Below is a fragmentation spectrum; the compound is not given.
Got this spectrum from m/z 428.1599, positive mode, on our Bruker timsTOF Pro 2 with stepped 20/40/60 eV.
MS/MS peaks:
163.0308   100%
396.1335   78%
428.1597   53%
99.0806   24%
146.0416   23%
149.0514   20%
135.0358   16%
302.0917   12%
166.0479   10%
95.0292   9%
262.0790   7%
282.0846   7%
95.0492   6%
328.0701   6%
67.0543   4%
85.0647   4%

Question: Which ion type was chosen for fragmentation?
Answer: [M+H]+
Question: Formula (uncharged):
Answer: C20H21F4N3O3
Question: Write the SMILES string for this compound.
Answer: COCC1(CC(=O)N2CCC(c3nc(-c4ccc(F)cc4)no3)(C(F)(F)F)C2)CC1
